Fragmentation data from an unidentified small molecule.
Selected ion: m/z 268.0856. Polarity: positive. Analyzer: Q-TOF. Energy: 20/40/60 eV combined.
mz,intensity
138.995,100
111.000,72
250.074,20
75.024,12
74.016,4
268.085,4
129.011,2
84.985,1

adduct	[M+H]+
neutral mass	267.0775
precursor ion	C12H15ClN3O2+
fragments	250.074 C12H13ClN3O+, 111.000 C6H4Cl+, 75.024 C6H3+
neutral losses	H2O (water) to 250.074
formula	C12H14ClN3O2
rdbe	7
groups	alcohol; aniline nitrogen; benzene ring; aryl chloride
smiles	CC(CO)N(C)c1nnc(-c2cccc(Cl)c2)o1
name	(2R)-2-{[5-(3-chlorophenyl)-1,3,4-oxadiazol-2-yl](methyl)amino}propan-1-ol
